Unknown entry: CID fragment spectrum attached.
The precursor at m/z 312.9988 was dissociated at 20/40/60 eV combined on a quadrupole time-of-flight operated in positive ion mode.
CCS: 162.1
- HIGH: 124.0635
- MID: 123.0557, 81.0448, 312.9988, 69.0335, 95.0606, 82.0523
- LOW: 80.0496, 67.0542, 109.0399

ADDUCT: [M+H]+
FORMULA: C12H10BrFN2O2
SMILES: n1nc(COc2ccc(Br)cc2F)oc1C1CC1
